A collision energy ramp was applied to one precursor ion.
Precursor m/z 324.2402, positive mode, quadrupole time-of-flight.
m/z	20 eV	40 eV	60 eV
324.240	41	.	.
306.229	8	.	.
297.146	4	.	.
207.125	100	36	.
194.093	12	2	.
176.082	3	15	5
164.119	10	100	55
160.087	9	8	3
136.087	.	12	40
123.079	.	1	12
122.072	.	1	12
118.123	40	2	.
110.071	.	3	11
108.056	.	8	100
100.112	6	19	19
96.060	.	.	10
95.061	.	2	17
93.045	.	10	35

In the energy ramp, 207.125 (C10H15N4O+) starts as the base peak and 108.056 (C5H6N3+) ends as it.
1. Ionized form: [M+H]+
2. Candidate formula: C16H29N5O2
3. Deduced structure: CCN(CC(C)(C)O)C(=O)NC1CCCN(c2cnn(C)c2)C1
